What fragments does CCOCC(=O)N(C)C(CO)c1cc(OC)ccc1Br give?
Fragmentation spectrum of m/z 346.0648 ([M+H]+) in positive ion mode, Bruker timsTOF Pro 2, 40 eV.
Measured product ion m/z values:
LARGE (>30%): 122.073 | MEDIUM (5-30%): 90.055 92.063 107.050 118.086 121.065 150.068 | SMALL (<5%): 91.055
